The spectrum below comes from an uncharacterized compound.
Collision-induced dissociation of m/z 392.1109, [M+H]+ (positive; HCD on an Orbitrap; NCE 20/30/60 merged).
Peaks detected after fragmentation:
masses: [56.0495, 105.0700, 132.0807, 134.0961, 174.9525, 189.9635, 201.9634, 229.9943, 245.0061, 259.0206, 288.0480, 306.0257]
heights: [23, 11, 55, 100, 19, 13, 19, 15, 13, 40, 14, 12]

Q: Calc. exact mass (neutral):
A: 391.1024
Q: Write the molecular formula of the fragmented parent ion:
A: C18H22N3O3S2+
Q: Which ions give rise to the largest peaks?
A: 259.0206 C9H11N2O3S2+, 201.9634 C6H4NO3S2+, 134.0961 C9H12N+, 132.0807 C9H10N+, 56.0495 C3H6N+
Q: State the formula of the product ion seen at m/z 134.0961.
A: C9H12N+
Q: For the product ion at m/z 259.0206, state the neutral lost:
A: C9H11N
Q: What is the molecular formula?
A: C18H21N3O3S2
Q: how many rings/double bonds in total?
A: 10
Q: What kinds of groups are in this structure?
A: amide, secondary amine, sulfonamide, benzene ring, thiophene
Q: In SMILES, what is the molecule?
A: O=C(NCC1CNC1)c1sccc1S(=O)(=O)N1CCc2ccccc2C1
